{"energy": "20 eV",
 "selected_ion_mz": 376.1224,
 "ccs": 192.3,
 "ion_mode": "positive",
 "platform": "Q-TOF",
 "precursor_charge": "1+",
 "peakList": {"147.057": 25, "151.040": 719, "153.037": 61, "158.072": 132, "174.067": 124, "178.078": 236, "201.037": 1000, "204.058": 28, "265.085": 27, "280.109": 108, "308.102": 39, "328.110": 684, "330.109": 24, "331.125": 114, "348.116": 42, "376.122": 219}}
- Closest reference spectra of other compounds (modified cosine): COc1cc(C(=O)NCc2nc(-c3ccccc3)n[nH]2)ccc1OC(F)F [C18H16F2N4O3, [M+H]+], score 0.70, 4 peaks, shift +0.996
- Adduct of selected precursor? [M+H]+
- What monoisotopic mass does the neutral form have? 375.1143
- Empirical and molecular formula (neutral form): C17H15F2N5O3
- Exercise: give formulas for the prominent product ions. 201.037 C9H7F2O3+, 151.040 C8H7O3+
- Annotated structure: COc1ccc(C(=O)Nc2cc(-n3cnnn3)ccc2C)c(OC(F)F)c1
